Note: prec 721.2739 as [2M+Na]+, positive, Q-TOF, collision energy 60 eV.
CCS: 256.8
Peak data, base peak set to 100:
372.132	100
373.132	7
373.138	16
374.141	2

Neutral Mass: 349.1426
Formula: C20H19N3O3
Fragments: 372.132 C20H19N3NaO3+
